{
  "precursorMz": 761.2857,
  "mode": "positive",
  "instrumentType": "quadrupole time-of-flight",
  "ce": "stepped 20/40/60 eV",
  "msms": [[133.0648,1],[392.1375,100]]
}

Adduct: [2M+Na]+
Neutral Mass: 369.1477
Formula: C23H19N3O2
Fragments: 392.1375 C23H19N3NaO2+
Groups: amide; benzene ring
Smiles: c12ccccc1nc(O)c(-c1ccccc1NC(=O)c1cccc(C)c1C)n2
